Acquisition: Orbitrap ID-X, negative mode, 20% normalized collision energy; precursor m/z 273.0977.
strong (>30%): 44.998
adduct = [M+HCOO]-
formula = C11H16O5
class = Pyranones and derivatives
smiles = CCCC(O)C(O)c1cc(OC)cc(=O)o1
name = (1'S,2'R)-LL-P880gamma
